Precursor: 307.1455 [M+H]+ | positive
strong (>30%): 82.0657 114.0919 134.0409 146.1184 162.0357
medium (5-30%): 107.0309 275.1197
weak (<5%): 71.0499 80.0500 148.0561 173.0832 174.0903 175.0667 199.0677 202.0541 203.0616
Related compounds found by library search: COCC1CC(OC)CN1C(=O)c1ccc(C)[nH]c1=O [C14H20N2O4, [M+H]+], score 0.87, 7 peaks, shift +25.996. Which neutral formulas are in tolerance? C16H19FN2O3 (+0.8 ppm), C11H23ClN6S (-3.7 ppm), C16H22N2O2S (-6.5 ppm), C14H18F4N2O (+8.8 ppm); 32 CHNOPSFCl formulas within 10 ppm. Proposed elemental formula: C16H19FN2O3. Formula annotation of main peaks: 162.0357 C9H5FNO+, 146.1184 C7H16NO2+, 134.0409 C8H5FN+, 114.0919 C6H12NO+, 82.0657 C5H8N+. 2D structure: COCC1CC(OC)CN1C(=O)c1cc2c(F)cccc2[nH]1. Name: 4-fluoro-2-[(2S,4R)-4-methoxy-2-(methoxymethyl)pyrrolidine-1-carbonyl]-1H-indole. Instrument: Bruker timsTOF Pro 2. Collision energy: 40 eV. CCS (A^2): 169.8.
